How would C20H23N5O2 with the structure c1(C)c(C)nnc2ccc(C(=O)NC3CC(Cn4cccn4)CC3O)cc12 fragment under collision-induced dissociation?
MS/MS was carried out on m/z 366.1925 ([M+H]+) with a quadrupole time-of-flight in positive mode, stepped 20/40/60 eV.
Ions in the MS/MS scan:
69.0455 0.04 (C3H5N2+)
77.0395 0.04 (C6H5+)
79.0550 0.07 (C6H7+)
89.0392 0.08
116.0500 0.19 (C8H6N+)
127.0548 0.02
128.0622 0.06
130.0658 0.02 (C9H8N+)
147.0925 0.03 (C9H11N2+)
157.0765 0.23 (C10H9N2+)
158.0839 0.19 (C10H10N2+)
185.0717 1.00 (C11H9N2O+)
202.0979 0.15 (C11H12N3O+)
203.0956 0.02
348.1826 0.15 (C20H22N5O+)
366.1934 0.72 (C20H24N5O2+)
CCS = 191.8
